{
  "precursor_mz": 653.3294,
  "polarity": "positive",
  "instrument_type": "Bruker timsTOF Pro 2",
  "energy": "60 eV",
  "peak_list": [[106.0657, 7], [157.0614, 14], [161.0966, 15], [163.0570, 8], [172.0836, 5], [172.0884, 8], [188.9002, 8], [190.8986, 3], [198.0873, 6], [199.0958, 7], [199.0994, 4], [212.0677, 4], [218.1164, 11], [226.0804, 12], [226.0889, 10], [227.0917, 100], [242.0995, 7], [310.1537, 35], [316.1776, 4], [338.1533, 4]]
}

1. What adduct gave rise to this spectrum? [2M+Na]+
2. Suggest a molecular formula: C16H21N5O2
3. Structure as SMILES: c1(OC)ccc(C2CCCN2C(=O)Cn2nnnc2CC)cc1
